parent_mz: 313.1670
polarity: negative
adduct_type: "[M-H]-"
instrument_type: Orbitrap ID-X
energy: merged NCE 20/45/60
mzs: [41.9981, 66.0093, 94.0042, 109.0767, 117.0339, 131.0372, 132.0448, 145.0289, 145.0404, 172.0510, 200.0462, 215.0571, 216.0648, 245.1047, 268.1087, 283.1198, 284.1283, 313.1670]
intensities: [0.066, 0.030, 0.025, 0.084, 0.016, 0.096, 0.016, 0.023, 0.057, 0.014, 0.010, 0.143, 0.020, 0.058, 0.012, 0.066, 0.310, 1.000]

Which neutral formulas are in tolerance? C17H22N4O2 (0.0 ppm), C14H26ClF3N2 (+2.0 ppm), C11H28Cl2N6 (-3.1 ppm), C14H23FN4O3 (-3.6 ppm), C16H26O6 (+4.3 ppm); 16 CHNOPSFCl formulas within 5 ppm
What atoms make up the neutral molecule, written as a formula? C17H22N4O2
Substructure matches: benzene ring
Proper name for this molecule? 3-(cyclopentylamino)-6-(4-ethoxybenzyl)-1,2,4-triazin-5(4H)-one
Identify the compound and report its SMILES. CCOc1ccc(Cc2n[nH]c(NC3CCCC3)nc2=O)cc1
